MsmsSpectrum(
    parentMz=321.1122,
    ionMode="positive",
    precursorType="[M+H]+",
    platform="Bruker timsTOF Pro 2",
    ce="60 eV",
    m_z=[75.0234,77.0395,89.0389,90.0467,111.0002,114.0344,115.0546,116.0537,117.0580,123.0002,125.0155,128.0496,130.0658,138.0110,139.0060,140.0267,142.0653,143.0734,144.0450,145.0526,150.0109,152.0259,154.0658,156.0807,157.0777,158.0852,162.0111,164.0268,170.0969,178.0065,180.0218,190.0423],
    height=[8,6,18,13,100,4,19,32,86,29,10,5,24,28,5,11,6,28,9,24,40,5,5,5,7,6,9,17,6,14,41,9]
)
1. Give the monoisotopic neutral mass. 320.1040
2. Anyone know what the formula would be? C15H17ClN4O2
3. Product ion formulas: 125.0155 C7H6Cl+; 111.0002 C6H4Cl+; 75.0234 C6H3+
4. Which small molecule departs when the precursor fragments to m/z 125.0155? C8H12N4O2
5. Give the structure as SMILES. CC1CCOCCN1C(=O)c1cn(-c2cccc(Cl)c2)nn1
